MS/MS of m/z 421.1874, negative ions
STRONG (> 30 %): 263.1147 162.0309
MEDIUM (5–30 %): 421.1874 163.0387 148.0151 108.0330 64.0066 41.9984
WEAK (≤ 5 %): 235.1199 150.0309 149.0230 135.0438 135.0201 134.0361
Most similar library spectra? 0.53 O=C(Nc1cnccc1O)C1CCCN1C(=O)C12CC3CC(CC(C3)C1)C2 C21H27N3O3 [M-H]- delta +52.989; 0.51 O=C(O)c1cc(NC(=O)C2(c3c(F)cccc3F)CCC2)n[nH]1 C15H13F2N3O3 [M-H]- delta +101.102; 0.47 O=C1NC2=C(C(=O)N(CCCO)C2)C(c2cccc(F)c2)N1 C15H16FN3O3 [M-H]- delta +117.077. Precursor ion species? [M-H]-. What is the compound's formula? C23H26N4O4. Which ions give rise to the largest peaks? 263.1147 C12H15N4O3-; 163.0387 C7H5N3O2-; 162.0309 C7H4N3O2-; 148.0151 C6H2N3O2-; 108.0330 C5H4N2O-; 64.0066 C3N2-; 41.9984 CNO-. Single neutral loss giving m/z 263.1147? C11H10O. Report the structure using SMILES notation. COc1ccc2ccccc2c1C1NC(=O)NC2=C1C(=O)N(CCN1CCOCC1)C2. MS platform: Orbitrap ID-X, MSn scans merged into one pseudo-MS2. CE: merged NCE 20/30/40/45/60.
